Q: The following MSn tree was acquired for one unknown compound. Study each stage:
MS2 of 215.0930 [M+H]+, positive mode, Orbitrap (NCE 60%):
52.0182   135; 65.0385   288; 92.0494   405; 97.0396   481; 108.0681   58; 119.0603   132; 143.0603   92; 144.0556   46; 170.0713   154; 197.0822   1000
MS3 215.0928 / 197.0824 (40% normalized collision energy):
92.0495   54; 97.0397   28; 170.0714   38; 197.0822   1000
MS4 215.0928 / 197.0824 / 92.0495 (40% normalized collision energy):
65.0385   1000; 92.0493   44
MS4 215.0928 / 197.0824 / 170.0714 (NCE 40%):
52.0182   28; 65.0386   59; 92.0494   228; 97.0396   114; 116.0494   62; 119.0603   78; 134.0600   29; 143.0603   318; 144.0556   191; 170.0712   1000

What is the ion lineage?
C11H11N4O+, minus H2O gives C11H9N4+, minus C5H3N3 gives C6H6N+
C11H11N4O+, minus H2O gives C11H9N4+, minus CHN gives C10H8N3+
Q: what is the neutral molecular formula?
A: C11H10N4O
Q: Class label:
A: Benzenoids > Benzene and substituted derivatives > Anilides
Q: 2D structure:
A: Nc1ccccc1NC(=O)c1cnccn1
Q: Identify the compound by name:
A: BG45
